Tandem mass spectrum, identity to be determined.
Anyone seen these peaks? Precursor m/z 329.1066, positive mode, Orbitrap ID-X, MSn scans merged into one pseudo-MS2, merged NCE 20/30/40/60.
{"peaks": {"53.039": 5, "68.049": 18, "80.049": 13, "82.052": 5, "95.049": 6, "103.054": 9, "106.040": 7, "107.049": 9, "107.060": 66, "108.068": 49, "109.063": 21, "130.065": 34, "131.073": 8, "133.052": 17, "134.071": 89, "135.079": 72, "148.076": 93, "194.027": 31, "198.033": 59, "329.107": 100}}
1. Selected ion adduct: [M+H]+
2. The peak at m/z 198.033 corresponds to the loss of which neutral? C9H9N
3. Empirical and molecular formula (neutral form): C16H16N4O2S
4. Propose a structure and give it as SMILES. Cn1ccc2cccc(S(=O)(=O)Nc3cnc(C4CC4)nc3)c21
